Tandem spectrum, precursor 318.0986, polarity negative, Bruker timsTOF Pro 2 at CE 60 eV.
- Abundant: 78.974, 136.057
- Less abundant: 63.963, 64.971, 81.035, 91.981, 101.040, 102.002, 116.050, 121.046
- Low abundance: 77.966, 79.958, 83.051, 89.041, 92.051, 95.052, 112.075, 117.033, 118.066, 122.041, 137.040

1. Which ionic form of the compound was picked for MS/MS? [M-H]-
2. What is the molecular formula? C14H19F2NO3S
3. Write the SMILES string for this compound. O=S(=O)(Cc1ccc(C(F)F)cc1)NCC1CCCC1O
4. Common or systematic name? 1-[4-(difluoromethyl)phenyl]-N-{[(1R,2S)-2-hydroxycyclopentyl]methyl}methanesulfonamide
